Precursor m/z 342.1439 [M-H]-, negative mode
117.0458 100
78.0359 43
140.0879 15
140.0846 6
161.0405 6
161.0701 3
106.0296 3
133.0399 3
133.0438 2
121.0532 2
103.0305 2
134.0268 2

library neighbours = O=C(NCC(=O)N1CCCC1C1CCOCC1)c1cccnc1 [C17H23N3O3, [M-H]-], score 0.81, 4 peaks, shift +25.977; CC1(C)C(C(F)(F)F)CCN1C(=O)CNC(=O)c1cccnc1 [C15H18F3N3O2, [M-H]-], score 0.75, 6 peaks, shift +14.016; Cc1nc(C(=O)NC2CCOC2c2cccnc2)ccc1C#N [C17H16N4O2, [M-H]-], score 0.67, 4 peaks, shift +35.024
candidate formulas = C18H24ClF2NO (-0.8 ppm), C16H20F3N3O2 (+1.2 ppm), C15H25ClF3NO2 (-4.1 ppm), C14H19F6N3 (+8.3 ppm); 52 CHNOPSFCl formulas within 10 ppm
formula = C16H20F3N3O2
groups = amide, pyridine, piperidine, trifluoromethyl
name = N-{2-[3,3-dimethyl-4-(trifluoromethyl)piperidin-1-yl]-2-oxoethyl}pyridine-3-carboxamide
smiles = CC1(C)CN(C(=O)CNC(=O)c2cccnc2)CCC1C(F)(F)F
instrument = Bruker timsTOF Pro 2
collision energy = 60 eV
ccs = 174.4
